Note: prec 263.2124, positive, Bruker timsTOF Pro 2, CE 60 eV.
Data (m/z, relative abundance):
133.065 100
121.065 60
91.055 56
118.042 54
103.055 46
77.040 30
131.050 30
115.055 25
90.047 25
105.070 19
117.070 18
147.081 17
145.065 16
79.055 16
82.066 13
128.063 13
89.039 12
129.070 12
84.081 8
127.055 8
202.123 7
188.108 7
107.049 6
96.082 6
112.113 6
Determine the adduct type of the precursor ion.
[M+H]+
Elemental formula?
C16H26N2O
Elucidated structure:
COc1ccc(C2CCN(CC(C)(C)N)CC2)cc1
